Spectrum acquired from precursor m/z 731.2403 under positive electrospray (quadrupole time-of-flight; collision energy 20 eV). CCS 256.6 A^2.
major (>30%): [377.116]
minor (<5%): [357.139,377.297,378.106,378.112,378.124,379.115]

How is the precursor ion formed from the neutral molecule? [2M+Na]+
Determine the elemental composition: C16H22N2O5S
IHD? 7
